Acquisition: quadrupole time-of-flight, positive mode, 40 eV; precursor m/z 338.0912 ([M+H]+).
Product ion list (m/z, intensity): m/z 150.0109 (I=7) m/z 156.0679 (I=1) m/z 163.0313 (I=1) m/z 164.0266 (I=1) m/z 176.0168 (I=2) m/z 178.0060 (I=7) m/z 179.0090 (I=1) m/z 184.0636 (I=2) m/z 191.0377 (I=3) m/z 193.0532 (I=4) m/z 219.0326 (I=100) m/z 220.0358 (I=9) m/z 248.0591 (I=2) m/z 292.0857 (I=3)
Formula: C15H16ClN3O4
Smiles: Cc1nn(-c2ccc(Cl)cc2)cc1C(=O)NCCC(O)C(=O)O
